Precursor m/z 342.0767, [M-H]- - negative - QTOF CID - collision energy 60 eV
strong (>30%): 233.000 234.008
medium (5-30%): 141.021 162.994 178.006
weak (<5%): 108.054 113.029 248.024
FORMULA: C16H14ClN5O2
GROUPS: amide, methoxy, benzene ring, pyrazole, pyrimidine, aryl chloride
NAME: N-[3-(5-chloro-2-methoxyphenyl)-1H-pyrazol-5-yl]-2-methylpyrimidine-4-carboxamide
SMILES: COc1ccc(Cl)cc1-c1cc(NC(=O)c2ccnc(C)n2)[nH]n1
